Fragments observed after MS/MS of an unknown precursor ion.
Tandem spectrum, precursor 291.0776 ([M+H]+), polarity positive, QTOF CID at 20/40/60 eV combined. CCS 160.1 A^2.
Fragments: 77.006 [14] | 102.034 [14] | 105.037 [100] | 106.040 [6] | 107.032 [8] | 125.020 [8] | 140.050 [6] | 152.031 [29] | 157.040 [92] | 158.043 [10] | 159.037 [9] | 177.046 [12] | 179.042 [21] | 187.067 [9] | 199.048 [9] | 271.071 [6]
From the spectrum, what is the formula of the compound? C12H13F3N2OS
Output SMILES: CS(=O)CCCNc1ccc(C(F)(F)F)c(C#N)c1
